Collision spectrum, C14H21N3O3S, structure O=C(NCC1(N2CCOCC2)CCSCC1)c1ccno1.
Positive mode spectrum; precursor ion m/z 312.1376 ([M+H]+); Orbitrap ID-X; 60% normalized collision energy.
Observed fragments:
picco 113.042: 1.00 <C6H9S+>
picco 88.075: 0.86 <C4H10NO+>
picco 79.054: 0.68
picco 85.010: 0.14 <C4H5S+>
picco 70.065: 0.14 <C4H8N+>
picco 96.008: 0.06 <C4H2NO2+>
picco 67.054: 0.06
picco 122.060: 0.04 <C7H8NO+>
picco 95.049: 0.04 <C6H7O+>
picco 125.034: 0.03 <C5H5N2O2+>
picco 44.049: 0.02 <C2H6N+>
picco 105.044: 0.02 <C6H5N2+>
